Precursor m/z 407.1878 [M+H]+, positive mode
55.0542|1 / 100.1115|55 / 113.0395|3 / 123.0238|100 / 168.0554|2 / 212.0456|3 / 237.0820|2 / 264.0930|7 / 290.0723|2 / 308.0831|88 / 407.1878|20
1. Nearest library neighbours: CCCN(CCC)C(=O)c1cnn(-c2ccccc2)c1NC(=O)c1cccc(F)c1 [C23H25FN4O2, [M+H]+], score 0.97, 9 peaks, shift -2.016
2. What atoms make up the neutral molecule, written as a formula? C23H23FN4O2
3. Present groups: amide; benzene ring; pyrazole; aryl fluoride
4. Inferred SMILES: O=C(Nc1c(C(=O)N2CCCCCC2)cnn1-c1ccccc1)c1cccc(F)c1
5. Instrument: Orbitrap ID-X
6. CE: NCE 15/20/60 merged
